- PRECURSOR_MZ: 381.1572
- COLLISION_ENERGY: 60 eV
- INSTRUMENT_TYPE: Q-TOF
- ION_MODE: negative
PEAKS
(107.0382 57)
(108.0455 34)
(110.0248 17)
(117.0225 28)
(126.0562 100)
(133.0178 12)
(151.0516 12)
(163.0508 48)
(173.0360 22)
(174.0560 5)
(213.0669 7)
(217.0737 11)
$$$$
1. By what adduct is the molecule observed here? [M-H]-
2. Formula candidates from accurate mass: C20H22N4O4 (+1.0 ppm), C12H24ClF5N6 (-6.9 ppm), C17H23F5N2O2 (-9.1 ppm); 91 CHNOPSFCl formulas within 10 ppm
3. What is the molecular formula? C20H22N4O4
4. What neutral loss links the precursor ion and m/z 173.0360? C11H16N2O2
5. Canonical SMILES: C#CCCC1(CCNC(=O)c2ccc(N3C(=O)CC(C)(C)C3=O)cc2O)N=N1
